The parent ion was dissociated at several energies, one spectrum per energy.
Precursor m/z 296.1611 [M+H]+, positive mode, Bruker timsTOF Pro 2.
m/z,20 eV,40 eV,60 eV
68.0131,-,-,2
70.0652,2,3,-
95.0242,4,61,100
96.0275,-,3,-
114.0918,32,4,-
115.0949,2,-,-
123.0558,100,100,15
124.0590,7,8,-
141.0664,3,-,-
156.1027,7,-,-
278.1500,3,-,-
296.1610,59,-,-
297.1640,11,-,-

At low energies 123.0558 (C6H7N2O+) dominates the spectrum; 95.0242 (C4H3N2O+) does so at high energies.
Which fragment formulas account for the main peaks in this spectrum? 123.0558 C6H7N2O+, 114.0918 C6H12NO+, 95.0242 C4H3N2O+
Give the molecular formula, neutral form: C14H21N3O4
Write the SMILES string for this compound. CCn1cc(C(=O)N(CCC(=O)O)CC2CCCO2)cn1
